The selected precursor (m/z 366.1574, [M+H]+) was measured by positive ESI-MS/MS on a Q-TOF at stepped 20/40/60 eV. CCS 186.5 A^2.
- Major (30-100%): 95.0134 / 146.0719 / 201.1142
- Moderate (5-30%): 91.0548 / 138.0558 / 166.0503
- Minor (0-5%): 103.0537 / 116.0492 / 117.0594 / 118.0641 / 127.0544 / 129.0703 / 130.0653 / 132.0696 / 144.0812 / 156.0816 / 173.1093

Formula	C19H19N5O3
Fragments	201.1142 C11H13N4+; 166.0503 C8H8NO3+; 146.0719 C8H8N3+; 138.0558 C7H8NO2+; 95.0134 C5H3O2+
Rdbe	13
Smiles	c1cocc1C(=O)NC(C)C(=O)N1CC(n2cc(-c3ccccc3)nn2)C1
